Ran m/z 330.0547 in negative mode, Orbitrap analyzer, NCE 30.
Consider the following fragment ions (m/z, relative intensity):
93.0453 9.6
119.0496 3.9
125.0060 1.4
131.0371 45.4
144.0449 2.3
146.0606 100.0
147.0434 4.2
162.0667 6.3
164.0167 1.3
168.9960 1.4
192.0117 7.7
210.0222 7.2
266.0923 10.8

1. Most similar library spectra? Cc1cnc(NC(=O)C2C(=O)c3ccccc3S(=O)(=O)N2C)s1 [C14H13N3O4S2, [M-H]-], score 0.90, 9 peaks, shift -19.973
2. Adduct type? [M-H]-
3. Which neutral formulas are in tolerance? C16H6FN7O (+0.6 ppm), C15H13N3O4S (-2.1 ppm), C21H8F3N (+3.3 ppm), C23H9NO2 (-4.1 ppm), C15H11ClFN5O (-5.0 ppm); 40 CHNOPSFCl formulas within 5 ppm
4. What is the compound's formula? C15H13N3O4S
5. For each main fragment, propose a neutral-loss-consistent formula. 266.0923 C15H12N3O2-, 192.0117 C9H6NO2S-, 146.0606 C9H8NO-, 131.0371 C8H5NO-, 93.0453 C5H5N2-
6. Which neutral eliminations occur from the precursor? O2S (sulfur dioxide) to 266.0923
7. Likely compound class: Organoheterocyclic compounds > Benzothiazines
8. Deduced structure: c1cccc2c1S(=O)(=O)N(C)C(C(=O)Nc1ccccn1)=C2O
9. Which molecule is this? piroxicam
